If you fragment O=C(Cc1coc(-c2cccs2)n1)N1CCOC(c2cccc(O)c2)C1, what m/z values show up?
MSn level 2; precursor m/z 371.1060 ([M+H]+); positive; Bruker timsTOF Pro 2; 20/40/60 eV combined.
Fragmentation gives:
* 91.054[0.09]
* 107.049[0.09]
* 109.011[0.76]
* 110.990[0.40]
* 117.070[0.05]
* 127.055[0.09]
* 133.061[0.09]
* 135.068[0.07]
* 136.022[0.18]
* 145.065[0.06]
* 160.076[0.05]
* 162.092[0.17]
* 164.017[0.19]
* 180.102[0.47]
* 192.012[0.15]
* 206.082[0.13]
* 235.054[0.43]
* 236.038[0.05]
* 353.096[0.34]
* 371.107[1.00]
CCS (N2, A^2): 191.3
